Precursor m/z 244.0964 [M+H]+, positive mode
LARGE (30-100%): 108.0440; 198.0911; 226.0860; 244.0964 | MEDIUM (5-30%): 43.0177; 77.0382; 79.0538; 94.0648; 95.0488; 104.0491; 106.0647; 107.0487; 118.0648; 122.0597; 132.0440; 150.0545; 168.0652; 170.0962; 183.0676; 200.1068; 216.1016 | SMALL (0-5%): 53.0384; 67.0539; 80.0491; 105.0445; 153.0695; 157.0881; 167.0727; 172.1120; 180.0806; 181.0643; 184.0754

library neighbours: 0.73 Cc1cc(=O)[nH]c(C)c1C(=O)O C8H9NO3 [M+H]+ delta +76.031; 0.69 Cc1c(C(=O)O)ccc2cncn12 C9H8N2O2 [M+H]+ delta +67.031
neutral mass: 243.0895
formula: C14H13NO3
neutral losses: H2O (water) to 226.0860, CH2O2 (formic acid (or H2O + CO)) to 198.0911
smiles: Cc1cc(=O)n(-c2ccccc2)c(C)c1C(=O)O
instrument: Orbitrap ID-X
collision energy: NCE 45
